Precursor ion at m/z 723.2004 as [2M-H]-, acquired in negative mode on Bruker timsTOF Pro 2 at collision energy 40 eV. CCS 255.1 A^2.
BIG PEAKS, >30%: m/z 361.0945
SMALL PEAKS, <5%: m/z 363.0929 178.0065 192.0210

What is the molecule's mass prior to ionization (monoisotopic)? 362.1033. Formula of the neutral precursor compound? C18H19ClN2O4. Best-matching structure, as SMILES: O=C(COc1ccc(Cl)c2cccnc12)NC1CCC(C(=O)O)CC1.
